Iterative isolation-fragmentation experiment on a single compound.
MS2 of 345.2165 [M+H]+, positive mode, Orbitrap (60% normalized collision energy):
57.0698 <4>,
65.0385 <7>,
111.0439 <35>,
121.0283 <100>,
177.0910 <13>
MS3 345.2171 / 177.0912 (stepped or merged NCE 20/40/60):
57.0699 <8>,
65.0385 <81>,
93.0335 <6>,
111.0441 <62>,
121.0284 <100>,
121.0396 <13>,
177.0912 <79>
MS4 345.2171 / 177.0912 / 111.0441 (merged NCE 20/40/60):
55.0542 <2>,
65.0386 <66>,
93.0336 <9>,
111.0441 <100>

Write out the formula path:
C20H29N2O3+, minus C9H16N2O gives C11H13O2+
Question: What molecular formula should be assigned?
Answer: C20H28N2O3
Question: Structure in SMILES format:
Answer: CC(C)COc1cccc(C(=O)N2CCCCC2C2CNC(=O)C2)c1
